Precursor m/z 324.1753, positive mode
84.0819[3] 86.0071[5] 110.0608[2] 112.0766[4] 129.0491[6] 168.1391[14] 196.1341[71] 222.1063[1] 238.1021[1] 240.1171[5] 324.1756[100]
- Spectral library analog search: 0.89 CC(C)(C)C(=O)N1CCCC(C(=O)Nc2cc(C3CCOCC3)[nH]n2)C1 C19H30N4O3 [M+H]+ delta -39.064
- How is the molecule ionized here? [M+H]+
- Uncharged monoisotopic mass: 323.1667
- Candidate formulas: C11H20F3N7O (-0.4 ppm), C16H25N3O2S (+3.9 ppm), C18H23F2NO2 (-5.1 ppm), C13H29N3O2S2 (-6.5 ppm), C13H21N7O3 (-7.9 ppm); 27 CHNOPSFCl formulas within 10 ppm
- What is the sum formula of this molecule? C16H25N3O2S
- Fragment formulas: 196.1341 C11H18NO2+; 168.1391 C10H18NO+; 129.0491 C5H9N2S+
- Key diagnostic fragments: 84.0819 = tetrahydropyridinium (piperidine type)
- Rings/DBs: 6
- Functional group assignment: amide, piperidine, thiazole
- Which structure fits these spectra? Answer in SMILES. CN(Cc1nccs1)C(=O)C1CCCN(C(=O)C(C)(C)C)C1
- Which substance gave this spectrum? 1-(2,2-dimethylpropanoyl)-N-methyl-N-[(1,3-thiazol-2-yl)methyl]piperidine-3-carboxamide
- Which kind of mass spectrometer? Bruker timsTOF Pro 2
- Collision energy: stepped 20/40/60 eV
